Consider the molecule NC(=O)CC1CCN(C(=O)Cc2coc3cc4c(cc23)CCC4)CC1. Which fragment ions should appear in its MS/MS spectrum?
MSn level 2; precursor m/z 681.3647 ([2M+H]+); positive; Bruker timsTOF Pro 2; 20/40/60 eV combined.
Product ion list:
[126.092, 17.6]
[143.119, 14.7]
[169.098, 2.6]
[171.078, 5.3]
[199.077, 14.3]
[341.187, 100.0]
CCS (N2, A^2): 258.7
